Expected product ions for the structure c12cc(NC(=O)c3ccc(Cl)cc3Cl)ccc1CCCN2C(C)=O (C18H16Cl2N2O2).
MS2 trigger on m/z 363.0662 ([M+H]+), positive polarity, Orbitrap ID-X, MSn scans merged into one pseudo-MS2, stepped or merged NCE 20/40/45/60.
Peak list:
+++ 30-100% | 363.0655 172.9555 150.0912 122.0599
++ 5-30% | 321.0554 108.9838 293.0243 172.9668 132.0806 345.0552 94.0412 65.0385 74.0150 303.0449 146.0598
+ 0-5% | 117.0571 86.9631 174.0912 147.0914 144.9605
